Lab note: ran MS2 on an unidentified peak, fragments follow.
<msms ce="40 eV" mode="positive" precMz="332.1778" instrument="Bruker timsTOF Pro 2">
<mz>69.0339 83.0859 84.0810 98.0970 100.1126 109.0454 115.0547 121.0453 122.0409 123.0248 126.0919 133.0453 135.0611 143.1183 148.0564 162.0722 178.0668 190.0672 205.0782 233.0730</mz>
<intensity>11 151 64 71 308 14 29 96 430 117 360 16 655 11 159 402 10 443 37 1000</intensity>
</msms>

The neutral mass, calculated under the [M+H]+ assumption, is 332.1778 - 1.0073 = 331.1705 Da.
37 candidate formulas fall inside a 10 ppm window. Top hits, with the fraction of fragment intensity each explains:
C9H24F2N7O2P +2.4 ppm, 75%
C18H22FN3O2 +2.8 ppm, 100%
C8H20F3N9O2 +4.0 ppm, 85%
C11H19F2N9O +7.4 ppm, 66%
Final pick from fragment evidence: C18H22FN3O2, at +2.8 ppm, RDBE 9.
Can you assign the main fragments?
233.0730 C12H10FN2O2+, loss of C6H13N
190.0672 C11H9FNO+, loss of C7H14N2O
162.0722 C10H9FN+, loss of C8H14N2O2
148.0564 C9H7FN+, loss of C9H16N2O2
126.0919 C7H12NO+, loss of C11H11FN2O
100.1126 C6H14N+, loss of C12H9FN2O2
83.0859 C6H11+, loss of C12H12FN3O2
Give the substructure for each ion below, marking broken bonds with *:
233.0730 *C(=O)NCCc1coc(-c2ccc(F)cc2)n1
190.0672 *CCc1coc(-c2ccc(F)cc2)n1
126.0919 *C(=O)N1CCCC(C)C1
100.1126 *N1CCCC(C)C1
We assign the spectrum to N-{2-[2-(4-fluorophenyl)-1,3-oxazol-4-yl]ethyl}-3-methylpiperidine-1-carboxamide, formula C18H22FN3O2, SMILES CC1CCCN(C(=O)NCCc2coc(-c3ccc(F)cc3)n2)C1.
Other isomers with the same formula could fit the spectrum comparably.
